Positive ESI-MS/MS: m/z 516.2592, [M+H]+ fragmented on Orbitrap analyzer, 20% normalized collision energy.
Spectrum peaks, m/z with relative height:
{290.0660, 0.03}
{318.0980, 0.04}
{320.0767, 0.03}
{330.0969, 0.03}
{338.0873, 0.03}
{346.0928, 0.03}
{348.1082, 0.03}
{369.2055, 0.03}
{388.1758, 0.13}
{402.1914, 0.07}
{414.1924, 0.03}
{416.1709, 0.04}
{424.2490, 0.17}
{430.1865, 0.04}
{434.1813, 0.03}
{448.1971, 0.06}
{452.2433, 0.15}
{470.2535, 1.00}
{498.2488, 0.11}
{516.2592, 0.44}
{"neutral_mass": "515.2519", "precursor_ion": "C28H38NO8+", "fragments": "470.2535 C27H36NO6+, 452.2433 C27H34NO5+, 424.2490 C26H34NO4+", "neutral_losses": "CH2O2 (formic acid (or H2O + CO)) to 470.2535", "formula": "C28H37NO8", "rdbe": "11", "class": "Carboxylic acids and derivatives / Amino acids, peptides, and analogues", "groups": "carboxylic acid; lactam; phenol; alcohol; benzene ring; prenyl", "smiles": "CC(C)=CCCC(C)=CCCC1(C)Oc2c(c(O)cc3c2CN(C(CCC(=O)O)C(=O)O)C3=O)CC1O"}
